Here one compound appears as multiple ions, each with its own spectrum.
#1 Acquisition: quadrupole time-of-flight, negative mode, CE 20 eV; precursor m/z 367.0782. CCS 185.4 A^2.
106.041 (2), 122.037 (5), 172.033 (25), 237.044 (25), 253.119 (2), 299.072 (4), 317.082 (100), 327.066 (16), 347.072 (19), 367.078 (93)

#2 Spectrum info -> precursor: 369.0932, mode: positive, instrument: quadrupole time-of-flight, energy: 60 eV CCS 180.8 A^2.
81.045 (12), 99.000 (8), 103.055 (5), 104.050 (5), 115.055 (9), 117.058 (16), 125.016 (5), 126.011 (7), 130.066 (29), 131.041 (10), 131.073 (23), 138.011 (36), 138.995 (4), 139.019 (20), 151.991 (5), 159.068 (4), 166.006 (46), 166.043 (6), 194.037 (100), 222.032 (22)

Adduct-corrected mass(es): 368.0855 from 367.0782 as [M-H]-; 368.0859 from 369.0932 as [M+H]+.
{"formula": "C16H15ClF2N4O2", "fragments": "from the [M+H]+ precursor, 222.032 C11H9ClNO2+; 166.006 C8H5ClNO+; 131.041 C5H5F2N2+; 130.066 C9H8N+; 126.011 C6H5ClN+", "smiles": "O=C(NCc1nccn1C(F)F)c1cc(N2CCCC2=O)ccc1Cl"}
